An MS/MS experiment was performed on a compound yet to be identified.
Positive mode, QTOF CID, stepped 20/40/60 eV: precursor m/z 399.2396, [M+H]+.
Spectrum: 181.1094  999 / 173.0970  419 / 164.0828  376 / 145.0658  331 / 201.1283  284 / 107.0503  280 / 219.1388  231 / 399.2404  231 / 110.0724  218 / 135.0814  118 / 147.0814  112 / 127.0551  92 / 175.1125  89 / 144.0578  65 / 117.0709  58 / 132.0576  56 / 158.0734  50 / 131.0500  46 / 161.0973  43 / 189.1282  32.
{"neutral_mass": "398.2318", "precursor_ion": "C22H31N4O3+", "fragments": "181.1094 C8H13N4O+; 173.0970 C12H13O+; 164.0828 C8H10N3O+", "formula": "C22H30N4O3", "rdbe": "10", "groups": "lactam; secondary amine; benzene ring; pyrazole", "smiles": "CCOc1ccc(C2(CNC3CCN(c4cnn(C)c4)C3=O)CCOCC2)cc1", "name": "3-({[4-(4-ethoxyphenyl)oxan-4-yl]methyl}amino)-1-(1-methyl-1H-pyrazol-4-yl)pyrrolidin-2-one"}
